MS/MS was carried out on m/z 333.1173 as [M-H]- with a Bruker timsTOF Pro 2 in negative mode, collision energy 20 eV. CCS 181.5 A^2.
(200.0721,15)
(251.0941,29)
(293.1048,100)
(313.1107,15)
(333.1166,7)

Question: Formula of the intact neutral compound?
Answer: C16H16F2N4O2
Question: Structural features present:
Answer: amide; benzene ring; pyrazole
Question: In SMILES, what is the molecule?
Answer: CC(=O)N1CCc2cc(C(=O)Nc3c(C(F)F)n[nH]c3C)ccc21
Question: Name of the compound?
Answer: 1-acetyl-N-[3-(difluoromethyl)-5-methyl-1H-pyrazol-4-yl]-2,3-dihydro-1H-indole-5-carboxamide
